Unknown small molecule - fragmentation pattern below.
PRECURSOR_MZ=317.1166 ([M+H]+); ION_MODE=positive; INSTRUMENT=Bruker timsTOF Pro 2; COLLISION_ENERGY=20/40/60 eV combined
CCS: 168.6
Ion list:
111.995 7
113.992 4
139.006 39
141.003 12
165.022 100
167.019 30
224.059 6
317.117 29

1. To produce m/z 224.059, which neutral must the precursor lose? C6H7N
2. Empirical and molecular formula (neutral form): C16H17ClN4O
3. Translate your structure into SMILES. OCCN(Cc1cccnc1)Cc1cn2cc(Cl)ccc2n1
